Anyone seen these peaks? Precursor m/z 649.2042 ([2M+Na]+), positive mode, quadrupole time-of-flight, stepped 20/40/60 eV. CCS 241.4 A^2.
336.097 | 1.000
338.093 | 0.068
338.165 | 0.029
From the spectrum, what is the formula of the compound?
C11H18F3N3O2S
